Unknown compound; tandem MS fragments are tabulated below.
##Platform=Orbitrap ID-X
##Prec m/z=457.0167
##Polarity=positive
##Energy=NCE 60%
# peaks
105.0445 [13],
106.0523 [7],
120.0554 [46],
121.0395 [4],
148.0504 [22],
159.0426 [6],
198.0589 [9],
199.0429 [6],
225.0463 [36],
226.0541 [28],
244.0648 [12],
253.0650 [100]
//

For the [M+H]+ case the neutral comes to 457.0167 - 1.0073 = 456.0094 Da.
Elemental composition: C16H14FIN4O3, -0.1 ppm, RDBE 11.
Key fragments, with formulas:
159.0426 C8H5N3O+, loss of C8H10FINO2
148.0504 C7H6N3O+, loss of C9H9FINO2
Compound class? Imidazopyridines
Formula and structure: C16H14FIN4O3; Ic1ccc(Nc2c(C(=O)NOCCO)ccc3cncn23)c(F)c1
